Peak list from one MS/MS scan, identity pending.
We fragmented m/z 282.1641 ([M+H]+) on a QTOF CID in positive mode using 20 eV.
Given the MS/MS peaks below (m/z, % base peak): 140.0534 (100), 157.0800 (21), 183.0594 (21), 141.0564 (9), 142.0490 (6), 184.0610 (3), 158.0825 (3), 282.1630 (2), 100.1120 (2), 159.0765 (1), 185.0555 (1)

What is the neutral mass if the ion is [M+H]+? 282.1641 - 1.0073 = 281.1568 Da.
Filtering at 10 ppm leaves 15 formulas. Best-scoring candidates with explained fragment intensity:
C11H24FN3O2S -1.8 ppm, 13%
C14H23N3OS +2.3 ppm, 85%
C9H18F3N7 -2.7 ppm, 0%
C13H25ClFNO2 +3.7 ppm, 13%
C7H20FN9S +7.8 ppm, 73%
Formula C14H23N3OS matches the most product ion signal (+2.3 ppm, 5 rings plus double bonds).
Peak-by-peak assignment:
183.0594 C8H11N2OS+, loss of C6H13N
157.0800 C7H13N2S+, loss of C7H11NO
140.0534 C7H10NS+, loss of C7H14N2O
Observed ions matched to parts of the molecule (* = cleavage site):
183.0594 *C(=O)NC(C)c1ncc(CC)s1
157.0800 *NC(C)c1ncc(CC)s1
140.0534 *C(C)c1ncc(CC)s1
The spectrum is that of 1-[1-(5-ethyl-1,3-thiazol-2-yl)ethyl]-3-[(1-ethylcyclopropyl)methyl]urea, C14H23N3OS, SMILES CCc1cnc(C(C)NC(=O)NCC2(CC)CC2)s1.
